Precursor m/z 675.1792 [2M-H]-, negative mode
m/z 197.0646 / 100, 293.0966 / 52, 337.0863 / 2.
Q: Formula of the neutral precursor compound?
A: C15H18N2O5S
Q: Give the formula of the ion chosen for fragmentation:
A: C30H35N4O10S2-
Q: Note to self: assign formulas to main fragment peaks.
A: 293.0966 C14H17N2O3S-, 197.0646 C10H13O2S-
Q: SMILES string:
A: Cc1cc(C)c(S(=O)(=O)Nc2cnoc2C)c(C)c1CC(=O)O
Q: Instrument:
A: Bruker timsTOF Pro 2
Q: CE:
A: 40 eV
Q: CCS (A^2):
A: 253.3
